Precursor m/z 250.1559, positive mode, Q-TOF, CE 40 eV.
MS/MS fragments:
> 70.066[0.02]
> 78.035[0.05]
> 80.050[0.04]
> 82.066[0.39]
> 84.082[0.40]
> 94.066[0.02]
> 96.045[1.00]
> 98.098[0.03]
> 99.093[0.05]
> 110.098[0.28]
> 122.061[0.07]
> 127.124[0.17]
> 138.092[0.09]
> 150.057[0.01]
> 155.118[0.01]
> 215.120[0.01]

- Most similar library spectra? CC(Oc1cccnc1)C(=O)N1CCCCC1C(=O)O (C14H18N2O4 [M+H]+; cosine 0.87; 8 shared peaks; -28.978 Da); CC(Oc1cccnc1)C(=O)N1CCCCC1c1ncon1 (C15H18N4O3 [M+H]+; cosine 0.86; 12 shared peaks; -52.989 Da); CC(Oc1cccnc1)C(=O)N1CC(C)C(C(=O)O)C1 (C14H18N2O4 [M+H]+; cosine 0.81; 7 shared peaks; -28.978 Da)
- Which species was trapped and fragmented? [M+H]+
- What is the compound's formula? C13H19N3O2
- Formula, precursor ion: C13H20N3O2+
- Structurally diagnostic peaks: 84.082 = tetrahydropyridinium (piperidine type)
- What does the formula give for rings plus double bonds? 6
- Elucidated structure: CC(Oc1cccnc1)C(=O)N1CCCC(N)C1
